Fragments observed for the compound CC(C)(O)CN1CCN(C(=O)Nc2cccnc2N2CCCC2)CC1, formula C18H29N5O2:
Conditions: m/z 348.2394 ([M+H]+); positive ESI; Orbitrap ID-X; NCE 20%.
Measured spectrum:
91.0542  0.06
148.1120  0.08
159.1491  0.49 <C8H19N2O+>
171.0766  0.03
187.0502  0.06
190.0974  1.00 <C10H12N3O+>
348.2396  0.02 <C18H30N5O2+>
